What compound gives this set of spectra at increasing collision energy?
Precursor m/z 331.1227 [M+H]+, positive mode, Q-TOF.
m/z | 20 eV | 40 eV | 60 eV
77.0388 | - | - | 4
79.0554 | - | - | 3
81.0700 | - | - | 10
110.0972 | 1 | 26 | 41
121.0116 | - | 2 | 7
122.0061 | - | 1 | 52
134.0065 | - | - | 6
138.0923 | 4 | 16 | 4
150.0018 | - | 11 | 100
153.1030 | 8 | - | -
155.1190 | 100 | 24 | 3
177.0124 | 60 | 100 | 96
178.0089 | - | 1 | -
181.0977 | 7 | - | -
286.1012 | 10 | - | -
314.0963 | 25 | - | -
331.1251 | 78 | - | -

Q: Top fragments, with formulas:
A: 314.0963 C16H16N3O2S+, 177.0124 C8H5N2OS+, 155.1190 C8H15N2O+, 138.0923 C8H12NO+, 110.0972 C7H12N+
Q: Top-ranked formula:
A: C16H18N4O2S
Q: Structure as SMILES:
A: NC(=O)C12CCCC1CN(C(=O)c1c[nH]nc1-c1ccsc1)C2
